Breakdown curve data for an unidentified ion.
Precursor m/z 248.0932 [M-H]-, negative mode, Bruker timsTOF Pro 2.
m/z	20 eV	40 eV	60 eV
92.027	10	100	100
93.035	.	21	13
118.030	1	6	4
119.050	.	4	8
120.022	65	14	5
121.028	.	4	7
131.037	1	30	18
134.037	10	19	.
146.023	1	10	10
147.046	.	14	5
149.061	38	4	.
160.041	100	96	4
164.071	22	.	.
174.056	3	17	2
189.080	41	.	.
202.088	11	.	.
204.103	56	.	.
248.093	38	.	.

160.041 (C9H6NO2-) is most intense at low collision energy but is overtaken by 92.027 (C6H4O-) at high collision energy.
Give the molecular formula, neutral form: C13H15NO4. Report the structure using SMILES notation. COc1ccc(C(=O)N(CC(=O)O)C2CC2)cc1.
